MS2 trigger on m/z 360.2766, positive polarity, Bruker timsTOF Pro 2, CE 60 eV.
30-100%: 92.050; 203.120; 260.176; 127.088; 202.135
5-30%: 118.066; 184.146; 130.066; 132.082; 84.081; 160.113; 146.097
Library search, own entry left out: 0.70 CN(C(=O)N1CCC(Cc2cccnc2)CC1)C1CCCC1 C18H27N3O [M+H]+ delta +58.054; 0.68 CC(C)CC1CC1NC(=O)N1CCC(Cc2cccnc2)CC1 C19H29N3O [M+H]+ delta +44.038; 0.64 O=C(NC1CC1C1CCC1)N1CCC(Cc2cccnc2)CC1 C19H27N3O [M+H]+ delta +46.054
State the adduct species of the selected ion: [M+H]+
Formula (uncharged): C20H33N5O
Are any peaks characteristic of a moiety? 84.081 = tetrahydropyridinium (piperidine type)
List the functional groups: tertiary amine; urea; pyridine; piperidine; piperazine
Which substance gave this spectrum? N-[1-(4-methylpiperazin-1-yl)propan-2-yl]-4-[(pyridin-3-yl)methyl]piperidine-1-carboxamide
Translate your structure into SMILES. C1CN(CC(C)NC(=O)N2CCC(Cc3cccnc3)CC2)CCN1C
